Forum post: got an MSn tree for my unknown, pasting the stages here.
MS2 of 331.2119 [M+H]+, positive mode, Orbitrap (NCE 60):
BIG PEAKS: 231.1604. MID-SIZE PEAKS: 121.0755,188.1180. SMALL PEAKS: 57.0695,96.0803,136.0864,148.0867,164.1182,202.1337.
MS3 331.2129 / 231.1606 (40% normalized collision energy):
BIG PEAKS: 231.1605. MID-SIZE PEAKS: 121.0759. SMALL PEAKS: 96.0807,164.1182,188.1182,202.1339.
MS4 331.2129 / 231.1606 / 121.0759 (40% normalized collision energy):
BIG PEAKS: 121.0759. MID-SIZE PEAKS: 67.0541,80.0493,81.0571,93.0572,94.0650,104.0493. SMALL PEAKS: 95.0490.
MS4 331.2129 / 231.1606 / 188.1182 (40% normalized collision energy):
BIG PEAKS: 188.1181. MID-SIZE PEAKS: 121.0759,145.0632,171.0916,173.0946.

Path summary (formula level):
C18H27N4O2+, minus C5H8O2 gives C13H19N4+, minus C6H10N2 gives C7H9N2+
C18H27N4O2+, minus C5H8O2 gives C13H19N4+, minus C2H5N gives C11H14N3+
Top-ranked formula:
C18H26N4O2
Report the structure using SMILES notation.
CC(C)(C)OC(=O)N1CC2CN(c3cc4c(nn3)CCC4)CC2C1
